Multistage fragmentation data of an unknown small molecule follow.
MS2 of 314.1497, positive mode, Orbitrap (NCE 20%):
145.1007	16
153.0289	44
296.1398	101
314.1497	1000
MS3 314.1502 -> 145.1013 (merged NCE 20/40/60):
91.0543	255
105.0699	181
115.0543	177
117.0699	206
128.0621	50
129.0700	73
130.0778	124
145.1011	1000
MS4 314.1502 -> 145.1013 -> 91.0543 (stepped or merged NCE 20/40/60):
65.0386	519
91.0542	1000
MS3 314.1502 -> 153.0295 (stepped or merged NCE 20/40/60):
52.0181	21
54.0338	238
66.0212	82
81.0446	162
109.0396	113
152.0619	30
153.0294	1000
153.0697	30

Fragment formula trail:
C17H20N3O3+ -(C6H7N3O3)-> C11H13+ -(C4H6)-> C7H7+
C17H20N3O3+ -(C11H15N)-> C6H5N2O3+
Q: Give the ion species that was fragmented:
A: [M+H]+
Q: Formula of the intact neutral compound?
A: C17H19N3O3
Q: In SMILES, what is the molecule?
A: Cn1nc(C(=O)O)cc1C(=O)N1CCC(Cc2ccccc2)C1
